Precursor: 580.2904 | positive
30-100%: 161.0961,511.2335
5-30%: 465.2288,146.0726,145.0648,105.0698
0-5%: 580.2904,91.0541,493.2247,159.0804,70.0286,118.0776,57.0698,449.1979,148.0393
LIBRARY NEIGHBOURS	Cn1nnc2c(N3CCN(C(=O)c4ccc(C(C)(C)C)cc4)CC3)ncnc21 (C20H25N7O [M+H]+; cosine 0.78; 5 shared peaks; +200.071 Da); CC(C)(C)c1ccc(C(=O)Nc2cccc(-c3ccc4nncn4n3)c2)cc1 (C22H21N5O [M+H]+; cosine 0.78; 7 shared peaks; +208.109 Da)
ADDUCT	[M+H]+
CANDIDATE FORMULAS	C20H40F3N7O9 (-1.4 ppm), C34H37N5O4 (-2.5 ppm), C18H40ClF6N9O3 (-2.7 ppm), C22H42F4N5O6P (+3.9 ppm), C22H40F2N9O5P (-4.6 ppm); 169 CHNOPSFCl formulas within 5 ppm
FORMULA	C34H37N5O4
PRECURSOR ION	C34H38N5O4+
DIAGNOSTIC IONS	57.0698 = butyl cation
RDBE	19
SMILES	Cc1c(NC(=O)c2ccc(C(C)(C)C)cc2)cccc1-c1cn(C)c(=O)c(Nc2ccc(C(=O)N3CCOCC3)cc2)n1
INSTRUMENT	Orbitrap ID-X
COLLISION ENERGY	stepped or merged NCE 20/30/60
